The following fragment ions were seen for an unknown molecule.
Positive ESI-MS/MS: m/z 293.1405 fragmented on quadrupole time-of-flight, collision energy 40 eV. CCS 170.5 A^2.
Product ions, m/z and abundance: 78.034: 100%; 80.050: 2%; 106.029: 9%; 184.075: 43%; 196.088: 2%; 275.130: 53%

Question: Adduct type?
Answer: [M+H]+
Question: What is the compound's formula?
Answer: C17H16N4O
Question: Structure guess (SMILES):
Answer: O=C(Nc1cc(CCc2ccccc2)n[nH]1)c1ccccn1
